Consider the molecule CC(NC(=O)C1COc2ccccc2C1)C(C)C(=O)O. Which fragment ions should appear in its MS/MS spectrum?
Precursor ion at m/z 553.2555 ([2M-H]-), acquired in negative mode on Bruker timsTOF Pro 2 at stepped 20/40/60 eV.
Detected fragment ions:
{"mz": [116.072,133.066,158.061,176.072,276.124], "abundance": [11,11,3,24,100]}
Ion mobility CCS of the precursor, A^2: 230.0
